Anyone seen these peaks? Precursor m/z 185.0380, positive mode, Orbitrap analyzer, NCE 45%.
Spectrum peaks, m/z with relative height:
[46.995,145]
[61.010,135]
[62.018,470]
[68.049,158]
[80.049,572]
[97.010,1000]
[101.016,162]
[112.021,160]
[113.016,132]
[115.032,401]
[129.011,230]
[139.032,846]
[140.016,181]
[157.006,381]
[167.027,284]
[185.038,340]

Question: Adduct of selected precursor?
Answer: [M+H]+
Question: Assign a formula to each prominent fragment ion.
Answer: 167.027 C7H7N2OS+; 157.006 C5H5N2O2S+; 140.016 C6H6NOS+; 139.032 C6H7N2S+; 129.011 C4H5N2OS+; 115.032 C4H7N2S+; 112.021 C5H6NS+; 101.016 C3H5N2S+
Question: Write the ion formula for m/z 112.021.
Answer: C5H6NS+
Question: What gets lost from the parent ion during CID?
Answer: H2O (water) to 167.027, C2H4 (ethylene) to 157.006, CH2O2 (formic acid (or H2O + CO)) to 139.032
Question: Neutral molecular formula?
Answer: C7H8N2O2S
Question: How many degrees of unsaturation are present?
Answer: 5
Question: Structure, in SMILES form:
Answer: Nc1nc(C2CC2)c(C(=O)O)s1
